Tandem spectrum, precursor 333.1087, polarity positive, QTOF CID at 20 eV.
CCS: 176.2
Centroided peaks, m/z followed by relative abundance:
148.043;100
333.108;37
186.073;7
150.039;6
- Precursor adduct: [M+H]+
- State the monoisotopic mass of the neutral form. 332.1006
- formula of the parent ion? C14H19F2N2O3S+
- Key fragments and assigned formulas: 186.073 C9H10F2NO+, 148.043 C5H10NO2S+
- Determine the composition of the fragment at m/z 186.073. C9H10F2NO+
- Lost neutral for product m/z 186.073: C5H9NO2S
- Composition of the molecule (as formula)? C14H18F2N2O3S
- DBE: 6
- Groups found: amide, sulfone, tertiary amine, benzene ring, aryl fluoride
- Putative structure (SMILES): CN1CCS(=O)(=O)CC1CC(=O)NCc1cc(F)ccc1F
